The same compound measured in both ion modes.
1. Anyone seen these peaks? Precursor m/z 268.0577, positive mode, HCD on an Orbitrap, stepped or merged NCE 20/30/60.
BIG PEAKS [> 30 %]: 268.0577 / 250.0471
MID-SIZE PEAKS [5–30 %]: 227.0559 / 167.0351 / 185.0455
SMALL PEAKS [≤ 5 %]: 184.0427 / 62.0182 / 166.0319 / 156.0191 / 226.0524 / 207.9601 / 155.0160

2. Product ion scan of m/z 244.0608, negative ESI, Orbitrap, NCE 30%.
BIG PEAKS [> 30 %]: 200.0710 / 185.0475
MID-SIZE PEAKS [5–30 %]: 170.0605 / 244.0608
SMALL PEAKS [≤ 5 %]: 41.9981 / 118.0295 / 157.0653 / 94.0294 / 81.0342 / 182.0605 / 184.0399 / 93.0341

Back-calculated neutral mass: 245.0685 from 268.0577 as [M+Na]+; 245.0681 from 244.0608 as [M-H]-.
formula	C13H11NO4
fragments	from the [M-H]- precursor, 200.0710 C12H10NO2-, 185.0475 C11H7NO2-, 170.0605 C11H8NO-, 94.0294 C5H4NO-, 41.9981 CNO-
smiles	COc1ccccc1-c1ccc(C(=O)O)c(=O)[nH]1
